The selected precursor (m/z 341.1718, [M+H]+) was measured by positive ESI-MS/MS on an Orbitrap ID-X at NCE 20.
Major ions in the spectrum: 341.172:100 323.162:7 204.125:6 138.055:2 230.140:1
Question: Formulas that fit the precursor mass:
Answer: C13H25FN2O7 (-0.2 ppm), C17H28N2OS2 (+0.6 ppm), C17H20N6O2 (-0.7 ppm), C16H30ClFO2S (+1.8 ppm); 24 CHNOPSFCl formulas within 5 ppm
Question: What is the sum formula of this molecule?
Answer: C17H20N6O2
Question: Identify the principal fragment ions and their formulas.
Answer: 323.162 C17H19N6O+, 204.125 C10H14N5+
Question: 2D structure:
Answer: n1c(C)cc(C)n1-c1cc(NCCNC(=O)c2ccco2)nc(C)n1
